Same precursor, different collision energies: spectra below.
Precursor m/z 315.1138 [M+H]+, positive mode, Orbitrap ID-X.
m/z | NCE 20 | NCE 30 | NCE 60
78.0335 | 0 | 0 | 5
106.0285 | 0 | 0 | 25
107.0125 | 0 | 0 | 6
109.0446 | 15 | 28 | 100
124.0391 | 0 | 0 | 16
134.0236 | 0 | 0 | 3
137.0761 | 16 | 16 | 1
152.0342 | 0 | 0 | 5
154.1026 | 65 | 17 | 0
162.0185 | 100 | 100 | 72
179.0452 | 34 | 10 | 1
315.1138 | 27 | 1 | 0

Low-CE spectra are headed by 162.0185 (C8H4NO3+); high-CE spectra are headed by 109.0446 (C7H6F+).
Q: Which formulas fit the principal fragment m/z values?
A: 179.0452 C8H7N2O3+, 162.0185 C8H4NO3+, 154.1026 C9H13FN+, 137.0761 C9H10F+, 109.0446 C7H6F+, 106.0285 C6H4NO+
Q: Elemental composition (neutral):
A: C17H15FN2O3
Q: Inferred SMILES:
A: CC(CNC(=O)c1cccc2[nH]c(=O)oc12)c1cccc(F)c1
